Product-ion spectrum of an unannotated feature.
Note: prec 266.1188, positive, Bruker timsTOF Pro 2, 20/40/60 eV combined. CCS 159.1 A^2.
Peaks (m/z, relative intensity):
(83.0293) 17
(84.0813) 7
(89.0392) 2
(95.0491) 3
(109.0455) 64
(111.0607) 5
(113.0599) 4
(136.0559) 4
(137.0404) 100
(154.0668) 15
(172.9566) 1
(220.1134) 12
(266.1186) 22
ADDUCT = [M+H]+
FORMULA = C14H16FNO3
SMILES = Cc1cc(C(=O)NC(C)(C(=O)O)C2CC2)ccc1F
